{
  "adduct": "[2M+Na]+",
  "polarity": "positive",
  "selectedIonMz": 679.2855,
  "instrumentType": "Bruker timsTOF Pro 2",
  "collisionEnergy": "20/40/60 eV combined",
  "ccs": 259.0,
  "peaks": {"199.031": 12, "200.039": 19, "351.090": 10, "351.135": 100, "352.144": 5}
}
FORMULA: C16H20N6S
SMILES: Cc1cccn2cc(CSc3nnnn3C3CCCCC3)nc12
